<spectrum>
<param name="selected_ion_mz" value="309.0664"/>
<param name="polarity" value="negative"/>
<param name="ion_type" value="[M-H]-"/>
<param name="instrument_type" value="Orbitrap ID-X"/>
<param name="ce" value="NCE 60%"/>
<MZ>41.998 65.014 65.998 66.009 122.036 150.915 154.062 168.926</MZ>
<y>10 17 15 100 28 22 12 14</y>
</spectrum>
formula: C12H14N4O4S
fragments: 154.062 C6H8N3O2-, 122.036 C5H4N3O-
class: Benzene and substituted derivatives / Benzenesulfonamides
groups: methoxy; aniline nitrogen; sulfonamide; benzene ring; pyrimidine
smiles: COc1cc(NS(=O)(=O)c2ccc(N)cc2)nc(OC)n1
name: sulfadimethoxine
